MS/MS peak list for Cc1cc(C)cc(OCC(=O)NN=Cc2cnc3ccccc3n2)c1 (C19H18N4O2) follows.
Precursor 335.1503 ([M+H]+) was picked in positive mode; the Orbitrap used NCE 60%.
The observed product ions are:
strong (>30%): 79.0538 105.0694 107.0851 123.0800 130.0521 133.0755 135.0800 143.0599 156.0551 157.0755
medium (5-30%): 147.0549 170.0709
